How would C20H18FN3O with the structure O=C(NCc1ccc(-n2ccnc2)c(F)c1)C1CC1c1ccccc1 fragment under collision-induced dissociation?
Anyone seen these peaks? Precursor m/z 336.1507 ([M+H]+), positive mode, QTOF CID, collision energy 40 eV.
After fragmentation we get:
148.0559(8)|156.0685(3)|162.0594(6)|175.0670(16)|176.0749(100)|
190.0778(14)|192.0933(5)|218.0726(5)|336.1515(39)
Collision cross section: 195.0
